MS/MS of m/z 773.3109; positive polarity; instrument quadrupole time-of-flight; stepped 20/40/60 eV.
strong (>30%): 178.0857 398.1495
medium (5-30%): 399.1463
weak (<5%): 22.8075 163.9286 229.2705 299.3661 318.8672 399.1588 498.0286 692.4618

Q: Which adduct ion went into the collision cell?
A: [2M+Na]+
Q: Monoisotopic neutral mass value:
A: 375.1594
Q: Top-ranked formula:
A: C19H22FN3O4
Q: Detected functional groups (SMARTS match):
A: carboxylic acid, amide, benzene ring, pyrazole, aryl fluoride
Q: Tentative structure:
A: C1(N(CCC(=O)O)C(=O)c2cnn(-c3ccccc3F)c2C)CCOCC1
